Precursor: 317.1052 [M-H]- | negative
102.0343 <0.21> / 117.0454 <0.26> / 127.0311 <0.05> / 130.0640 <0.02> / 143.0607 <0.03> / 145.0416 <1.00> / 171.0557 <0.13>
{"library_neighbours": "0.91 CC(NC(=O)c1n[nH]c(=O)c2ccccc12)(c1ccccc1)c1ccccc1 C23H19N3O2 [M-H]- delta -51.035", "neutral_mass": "318.1117", "formula": "C18H14N4O2", "fragments": "171.0557 C10H7N2O-; 145.0416 C8H5N2O-; 127.0311 C8H3N2-; 117.0454 C7H5N2-", "smiles": "Cc1cc2cc(NC(=O)c3n[nH]c(=O)c4ccccc34)ccc2[nH]1", "instrument": "Bruker timsTOF Pro 2", "collision_energy": "60 eV", "ccs": "183.6"}
